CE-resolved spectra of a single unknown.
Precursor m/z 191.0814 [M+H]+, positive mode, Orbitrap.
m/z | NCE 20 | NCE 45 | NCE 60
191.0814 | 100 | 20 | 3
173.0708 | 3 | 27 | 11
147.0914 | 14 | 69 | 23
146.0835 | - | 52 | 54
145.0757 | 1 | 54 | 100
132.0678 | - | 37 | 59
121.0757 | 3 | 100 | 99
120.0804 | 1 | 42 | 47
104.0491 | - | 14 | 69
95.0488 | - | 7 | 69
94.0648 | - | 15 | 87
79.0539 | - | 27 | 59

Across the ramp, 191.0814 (C10H11N2O2+) is the base peak at the low end and 145.0757 (C9H9N2+) at the high end.
Give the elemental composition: C10H10N2O2
Assigned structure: Cc1nn2c(C)cccc2c1C(=O)O
